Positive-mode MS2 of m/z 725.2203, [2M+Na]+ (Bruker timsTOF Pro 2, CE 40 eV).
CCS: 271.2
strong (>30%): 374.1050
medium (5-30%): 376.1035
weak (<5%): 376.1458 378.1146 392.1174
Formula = C17H19ClFN3O2
Rdbe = 9
